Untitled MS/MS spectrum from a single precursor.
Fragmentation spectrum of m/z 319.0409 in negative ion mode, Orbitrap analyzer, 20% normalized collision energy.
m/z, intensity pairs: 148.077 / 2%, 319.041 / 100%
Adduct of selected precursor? [M-H]-. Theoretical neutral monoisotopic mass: 320.0483. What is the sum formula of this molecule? C16H14Cl2N2O. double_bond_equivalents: 10. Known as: N'-(2,3-dichlorobenzylidene)-3-phenylpropanohydrazide. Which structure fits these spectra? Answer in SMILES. O=C(CCc1ccccc1)NN=Cc1cccc(Cl)c1Cl.
